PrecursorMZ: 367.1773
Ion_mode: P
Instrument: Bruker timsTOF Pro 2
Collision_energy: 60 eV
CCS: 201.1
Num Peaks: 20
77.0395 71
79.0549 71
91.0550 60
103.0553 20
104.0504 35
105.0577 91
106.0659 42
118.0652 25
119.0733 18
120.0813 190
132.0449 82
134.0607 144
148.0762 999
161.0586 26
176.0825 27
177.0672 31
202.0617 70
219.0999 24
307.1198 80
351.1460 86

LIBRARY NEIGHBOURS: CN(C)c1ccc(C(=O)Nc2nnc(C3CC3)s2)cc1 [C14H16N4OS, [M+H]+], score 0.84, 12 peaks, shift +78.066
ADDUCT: [M+H]+
NEUTRAL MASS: 366.1692
FORMULA: C20H22N4O3
DIAGNOSTIC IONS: 77.0395 = phenyl
SMILES: CN(C)c1ccc(C(=O)Nc2ccc3oc(N4CCOCC4)nc3c2)cc1
